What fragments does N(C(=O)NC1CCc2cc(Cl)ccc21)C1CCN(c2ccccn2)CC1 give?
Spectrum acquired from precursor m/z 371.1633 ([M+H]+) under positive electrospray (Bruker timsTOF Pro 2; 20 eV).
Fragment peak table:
107.061:3[C6H7N2+] 151.031:42[C9H8Cl+] 159.092:2[C10H11N2+] 161.108:10[C10H13N2+] 178.134:24[C10H16N3+] 204.113:100[C11H14N3O+] 221.140:58[C11H17N4O+] 371.164:35[C20H24ClN4O+]
CCS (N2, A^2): 186.7
